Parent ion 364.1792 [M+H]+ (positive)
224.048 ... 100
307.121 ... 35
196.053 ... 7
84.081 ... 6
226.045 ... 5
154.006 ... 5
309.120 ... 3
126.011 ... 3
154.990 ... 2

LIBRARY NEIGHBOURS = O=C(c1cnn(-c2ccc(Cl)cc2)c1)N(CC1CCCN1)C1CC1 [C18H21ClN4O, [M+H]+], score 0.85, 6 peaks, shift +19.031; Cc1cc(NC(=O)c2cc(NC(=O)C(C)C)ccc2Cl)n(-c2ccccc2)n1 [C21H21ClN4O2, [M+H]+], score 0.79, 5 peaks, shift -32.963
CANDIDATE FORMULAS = C19H26ClN3O2 (+1.6 ppm), C17H31ClNO3P (-3.0 ppm), C20H29NOS2 (+7.9 ppm), C9H21F4N9O2 (-9.7 ppm); 56 CHNOPSFCl formulas within 10 ppm
FORMULA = C19H26ClN3O2
SMILES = c1(Cl)ccc(NC(=O)C(C)C)cc1C(=O)N(CC1CCCN1)C1CC1
INSTRUMENT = Bruker timsTOF Pro 2
COLLISION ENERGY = 40 eV
CCS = 192.4
